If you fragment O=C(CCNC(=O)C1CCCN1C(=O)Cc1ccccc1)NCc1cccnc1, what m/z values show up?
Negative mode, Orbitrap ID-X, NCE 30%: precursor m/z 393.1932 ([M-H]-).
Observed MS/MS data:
strong (>30%): 161.0719 [C9H9N2O-] 275.1515 [C14H19N4O2-]
medium (5-30%): 113.0719 [C5H9N2O-]
